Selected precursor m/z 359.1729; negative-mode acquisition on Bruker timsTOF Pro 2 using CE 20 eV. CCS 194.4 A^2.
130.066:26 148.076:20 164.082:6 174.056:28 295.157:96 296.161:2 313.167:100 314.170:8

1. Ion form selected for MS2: [M+HCOO]-
2. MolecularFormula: C17H22N4O2
3. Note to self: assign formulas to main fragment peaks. 313.167 C17H21N4O2-; 295.157 C17H19N4O-; 174.056 C10H8NO2-; 148.076 C9H10NO-; 130.066 C9H8N-
4. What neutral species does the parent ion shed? CH2O2 (formic acid from the adduct) to 313.167
5. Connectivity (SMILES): CC(C)Cn1cc(NC(=O)NC2c3ccccc3CC2O)cn1
